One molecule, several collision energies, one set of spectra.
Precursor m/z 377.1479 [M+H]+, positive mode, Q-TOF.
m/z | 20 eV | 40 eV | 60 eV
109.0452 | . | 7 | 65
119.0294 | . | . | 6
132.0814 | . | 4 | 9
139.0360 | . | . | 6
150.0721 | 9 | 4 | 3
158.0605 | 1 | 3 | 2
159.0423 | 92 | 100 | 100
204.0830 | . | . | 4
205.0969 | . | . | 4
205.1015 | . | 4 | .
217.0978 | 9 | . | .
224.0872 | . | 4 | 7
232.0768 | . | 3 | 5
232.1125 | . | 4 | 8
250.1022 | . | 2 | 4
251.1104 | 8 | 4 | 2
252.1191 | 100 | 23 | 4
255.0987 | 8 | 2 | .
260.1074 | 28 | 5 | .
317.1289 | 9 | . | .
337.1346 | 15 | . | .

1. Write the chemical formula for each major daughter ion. 337.1346 C20H18FN2O2+, 159.0423 C8H6F3+, 109.0452 C7H6F+
2. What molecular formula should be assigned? C20H19F3N2O2
3. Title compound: N-(2,3-dihydro-1H-inden-5-yl)-N'-methyl-N'-{[2-(trifluoromethyl)phenyl]methyl}ethanediamide
4. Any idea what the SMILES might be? CN(Cc1ccccc1C(F)(F)F)C(=O)C(=O)Nc1ccc2c(c1)CCC2
